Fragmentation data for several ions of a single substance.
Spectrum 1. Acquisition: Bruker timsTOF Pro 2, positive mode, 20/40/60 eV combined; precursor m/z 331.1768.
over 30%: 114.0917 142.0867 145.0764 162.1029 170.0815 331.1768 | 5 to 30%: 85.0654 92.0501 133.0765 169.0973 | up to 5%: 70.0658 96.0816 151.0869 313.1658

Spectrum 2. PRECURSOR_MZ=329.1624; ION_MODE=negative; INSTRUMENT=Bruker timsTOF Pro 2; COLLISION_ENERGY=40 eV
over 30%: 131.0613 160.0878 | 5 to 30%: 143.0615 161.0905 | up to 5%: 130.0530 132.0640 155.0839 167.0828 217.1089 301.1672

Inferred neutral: 330.1695 from 331.1768 as [M+H]+; 330.1697 from 329.1624 as [M-H]-
1. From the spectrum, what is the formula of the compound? C17H22N4O3
2. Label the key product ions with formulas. from the [M+H]+ precursor, 170.0815 C8H12NO3+; 162.1029 C9H12N3+; 145.0764 C9H9N2+; 142.0867 C7H12NO2+; 114.0917 C6H12NO+
3. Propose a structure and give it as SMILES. O=C(CN1CCCCC(O)C1=O)NCCc1nc2ccccc2[nH]1
